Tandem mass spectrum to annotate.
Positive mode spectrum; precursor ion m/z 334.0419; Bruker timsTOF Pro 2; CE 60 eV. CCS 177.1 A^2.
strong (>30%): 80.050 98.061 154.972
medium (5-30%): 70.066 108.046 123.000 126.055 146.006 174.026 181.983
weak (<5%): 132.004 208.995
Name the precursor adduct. [M+H]+
Top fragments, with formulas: 98.061 C5H8NO+; 80.050 C5H6N+; 70.066 C4H8N+
Fragment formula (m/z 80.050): C5H6N+
Loss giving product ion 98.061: C10H5ClN2OS
Top-ranked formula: C15H12ClN3O2S
double_bond_equivalents: 11
Report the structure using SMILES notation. O=C1CC(c2nc(-c3sc4ccccc4c3Cl)no2)CCN1
